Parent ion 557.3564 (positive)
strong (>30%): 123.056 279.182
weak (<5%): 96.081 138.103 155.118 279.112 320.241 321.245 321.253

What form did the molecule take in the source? [2M+H]+
Elemental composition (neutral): C14H22N4O2
Peak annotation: 279.182 C14H23N4O2+; 123.056 C6H7N2O+
Tentative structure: Cc1nn(C)cc1C(=O)N1CCOC2CCN(C)CC21
Instrument: Bruker timsTOF Pro 2
CE: stepped 20/40/60 eV
Collision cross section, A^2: 233.9
